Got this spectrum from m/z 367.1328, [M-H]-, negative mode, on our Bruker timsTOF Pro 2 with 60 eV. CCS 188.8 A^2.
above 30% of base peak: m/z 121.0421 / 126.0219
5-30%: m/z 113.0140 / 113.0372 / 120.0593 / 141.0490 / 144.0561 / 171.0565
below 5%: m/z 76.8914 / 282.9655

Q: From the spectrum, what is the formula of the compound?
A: C17H24N2O5S
Q: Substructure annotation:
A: amide, sulfone, methoxy, benzene ring
Q: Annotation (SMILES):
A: O=S1(=O)CCN(C(=O)C(C)NC(=O)Cc2cc(C)ccc2OC)CC1
